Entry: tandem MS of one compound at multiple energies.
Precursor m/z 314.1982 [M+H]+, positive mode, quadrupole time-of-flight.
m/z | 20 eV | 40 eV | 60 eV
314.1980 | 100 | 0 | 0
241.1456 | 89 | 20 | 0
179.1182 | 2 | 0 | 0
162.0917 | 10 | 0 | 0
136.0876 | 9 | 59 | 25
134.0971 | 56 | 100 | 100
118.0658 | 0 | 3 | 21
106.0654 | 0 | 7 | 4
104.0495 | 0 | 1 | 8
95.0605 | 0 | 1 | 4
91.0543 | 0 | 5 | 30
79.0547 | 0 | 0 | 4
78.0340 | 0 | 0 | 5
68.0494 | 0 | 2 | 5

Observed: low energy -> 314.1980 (C17H24N5O+) base peak; high energy -> 134.0971 (C9H12N+) base peak.
Question: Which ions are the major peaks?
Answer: 241.1456 C14H17N4+; 136.0876 C7H10N3+; 134.0971 C9H12N+; 118.0658 C8H8N+; 91.0543 C7H7+
Question: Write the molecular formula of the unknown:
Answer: C17H23N5O
Question: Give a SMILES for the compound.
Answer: N(C1CCc2nc(C)nn2C1)C(C(=O)N(C)C)c1ccccc1
